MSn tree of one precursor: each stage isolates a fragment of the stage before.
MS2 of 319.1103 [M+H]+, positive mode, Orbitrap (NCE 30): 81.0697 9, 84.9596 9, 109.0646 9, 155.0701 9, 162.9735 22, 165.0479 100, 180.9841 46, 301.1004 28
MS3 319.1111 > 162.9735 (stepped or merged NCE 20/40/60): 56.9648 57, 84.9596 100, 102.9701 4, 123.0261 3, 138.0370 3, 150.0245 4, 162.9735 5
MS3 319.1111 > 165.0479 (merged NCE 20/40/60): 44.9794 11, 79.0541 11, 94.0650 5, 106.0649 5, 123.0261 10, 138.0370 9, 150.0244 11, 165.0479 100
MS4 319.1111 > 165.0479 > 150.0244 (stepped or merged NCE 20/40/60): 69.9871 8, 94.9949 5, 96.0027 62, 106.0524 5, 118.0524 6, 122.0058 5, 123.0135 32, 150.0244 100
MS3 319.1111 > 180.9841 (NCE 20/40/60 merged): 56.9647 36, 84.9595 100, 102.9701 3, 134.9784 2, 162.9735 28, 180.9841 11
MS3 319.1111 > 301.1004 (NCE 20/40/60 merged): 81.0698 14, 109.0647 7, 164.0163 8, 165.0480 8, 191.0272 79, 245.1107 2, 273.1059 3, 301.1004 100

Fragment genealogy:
C16H19N2O3S+ -(C8H10O3)-> C8H9N2S+ -(CH3)-> C7H6N2S+
C16H19N2O3S+ -(H2O)-> C16H17N2O2S+
Formula	C16H18N2O3S
Smiles	Cc1cccc2sc(NC(=O)C3CCCCC3C(=O)O)nc12
